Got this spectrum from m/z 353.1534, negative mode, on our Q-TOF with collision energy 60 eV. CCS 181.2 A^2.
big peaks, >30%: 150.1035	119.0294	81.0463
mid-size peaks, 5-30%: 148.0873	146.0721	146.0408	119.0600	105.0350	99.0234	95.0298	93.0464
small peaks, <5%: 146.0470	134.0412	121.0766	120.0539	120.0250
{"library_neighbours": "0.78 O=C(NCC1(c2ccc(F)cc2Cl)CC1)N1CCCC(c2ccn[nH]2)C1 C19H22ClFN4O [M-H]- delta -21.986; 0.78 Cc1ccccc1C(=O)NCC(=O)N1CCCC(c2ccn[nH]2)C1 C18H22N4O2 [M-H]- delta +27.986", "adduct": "[M-H]-", "candidate_formulas": "C18H19FN6O (+0.7 ppm), C16H24FN4O2P (-4.0 ppm), C17H23FN2O5 (+4.5 ppm); 63 CHNOPSFCl formulas within 10 ppm", "formula": "C18H19FN6O", "smiles": "O=C(c1cn(Cc2cccc(F)c2)nn1)N1CCCC(c2ccn[nH]2)C1"}
